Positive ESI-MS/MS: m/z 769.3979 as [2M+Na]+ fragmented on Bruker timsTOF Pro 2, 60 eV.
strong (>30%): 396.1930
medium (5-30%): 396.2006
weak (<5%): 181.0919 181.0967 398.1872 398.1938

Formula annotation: C17H31N3O4S. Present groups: sulfonamide, carbamate, piperazine. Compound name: ethyl 4-({1,7,7-trimethylbicyclo[2.2.1]heptan-2-yl}sulfamoyl)piperazine-1-carboxylate. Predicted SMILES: CCOC(=O)N1CCN(S(=O)(=O)NC2CC3CCC2(C)C3(C)C)CC1.
